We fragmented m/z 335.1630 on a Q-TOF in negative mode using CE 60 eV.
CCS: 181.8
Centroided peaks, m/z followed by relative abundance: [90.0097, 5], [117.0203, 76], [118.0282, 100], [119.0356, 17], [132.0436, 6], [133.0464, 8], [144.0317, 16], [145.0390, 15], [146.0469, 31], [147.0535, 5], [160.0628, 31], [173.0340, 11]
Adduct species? [M-H]-. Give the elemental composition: C18H20N6O. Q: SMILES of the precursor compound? CN(CC(=O)N(C)C1Cc2ccccc2C1)c1ncnc2nc[nH]c12.
